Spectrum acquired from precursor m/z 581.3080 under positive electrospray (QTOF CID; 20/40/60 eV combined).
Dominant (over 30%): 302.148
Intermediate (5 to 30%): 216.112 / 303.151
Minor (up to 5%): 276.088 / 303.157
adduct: [2M+Na]+
formula: C14H21N3O3
smiles: Cc1cnn(CC2CN(C3CC(C)OC3=O)CCO2)c1
